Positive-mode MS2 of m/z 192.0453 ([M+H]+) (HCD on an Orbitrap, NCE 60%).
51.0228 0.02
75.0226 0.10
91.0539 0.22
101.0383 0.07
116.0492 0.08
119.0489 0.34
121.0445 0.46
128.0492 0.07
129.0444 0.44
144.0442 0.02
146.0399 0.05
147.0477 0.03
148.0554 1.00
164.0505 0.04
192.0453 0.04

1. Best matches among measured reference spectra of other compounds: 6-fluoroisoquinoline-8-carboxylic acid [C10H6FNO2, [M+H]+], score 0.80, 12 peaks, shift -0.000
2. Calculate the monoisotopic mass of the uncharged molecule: 191.0383
3. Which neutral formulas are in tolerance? C10H6FNO2 (-1.2 ppm), C5H7ClFN5 (+3.3 ppm), C13H5NO (+4.8 ppm)
4. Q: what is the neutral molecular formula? C10H6FNO2
5. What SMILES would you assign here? O=C(O)c1c(F)ccc2ccncc12
